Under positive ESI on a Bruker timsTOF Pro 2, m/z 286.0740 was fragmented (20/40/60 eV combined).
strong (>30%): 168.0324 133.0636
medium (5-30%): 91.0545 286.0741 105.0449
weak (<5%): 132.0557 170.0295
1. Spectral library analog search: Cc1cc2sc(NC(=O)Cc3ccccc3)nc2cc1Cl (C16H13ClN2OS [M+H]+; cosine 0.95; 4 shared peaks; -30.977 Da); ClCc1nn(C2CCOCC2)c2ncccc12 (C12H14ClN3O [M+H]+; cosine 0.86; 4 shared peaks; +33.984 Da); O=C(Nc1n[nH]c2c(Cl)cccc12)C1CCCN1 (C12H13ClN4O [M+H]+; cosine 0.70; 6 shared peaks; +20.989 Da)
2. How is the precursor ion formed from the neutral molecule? [M+H]+
3. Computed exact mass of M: 285.0669
4. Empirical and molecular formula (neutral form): C15H12ClN3O
5. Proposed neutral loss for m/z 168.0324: C8H6O
6. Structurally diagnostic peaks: 91.0545 = benzyl/tropylium
7. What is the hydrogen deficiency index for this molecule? 11
8. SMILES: O=C(Cc1ccccc1)Nc1nc2c(Cl)cccc2[nH]1
